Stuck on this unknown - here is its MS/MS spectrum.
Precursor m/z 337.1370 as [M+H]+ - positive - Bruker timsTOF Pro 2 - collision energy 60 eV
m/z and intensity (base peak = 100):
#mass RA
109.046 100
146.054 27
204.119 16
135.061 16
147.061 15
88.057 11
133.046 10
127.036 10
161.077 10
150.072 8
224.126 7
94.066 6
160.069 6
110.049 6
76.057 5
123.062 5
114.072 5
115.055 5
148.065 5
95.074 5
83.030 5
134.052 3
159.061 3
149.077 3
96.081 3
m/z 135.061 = C9H8F+. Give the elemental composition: C17H18F2N2O3. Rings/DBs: 9. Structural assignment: O=C(O)c1coc(CN2CCC(C(F)c3ccccc3F)CC2)n1.
